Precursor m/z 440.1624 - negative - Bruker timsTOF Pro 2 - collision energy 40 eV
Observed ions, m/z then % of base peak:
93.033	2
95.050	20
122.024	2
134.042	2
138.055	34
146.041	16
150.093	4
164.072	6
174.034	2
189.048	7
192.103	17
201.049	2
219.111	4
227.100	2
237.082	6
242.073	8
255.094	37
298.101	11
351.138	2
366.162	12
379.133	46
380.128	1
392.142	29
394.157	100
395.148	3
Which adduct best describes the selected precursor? [M+HCOO]-. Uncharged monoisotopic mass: 395.1645. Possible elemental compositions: C22H22FN3O3 (-0.8 ppm), C13H24F2N7O3P (-1.1 ppm), C11H24F3N5O7 (+3.6 ppm), C23H20F3N3 (+8.3 ppm); 102 CHNOPSFCl formulas within 10 ppm. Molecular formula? C22H22FN3O3. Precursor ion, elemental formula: C23H23FN3O5-. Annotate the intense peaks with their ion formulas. 394.157 C22H21FN3O3-, 366.162 C21H21FN3O2-, 298.101 C16H13FN3O2-, 255.094 C15H12FN2O-, 192.103 C11H14NO2-, 146.041 C9H5FN-, 138.055 C7H8NO2-, 95.050 C6H7O-. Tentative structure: Cc1cc(C(=O)NC2CCN(C(=O)c3cnc4ccc(F)cc4c3)CC2)c(C)o1.
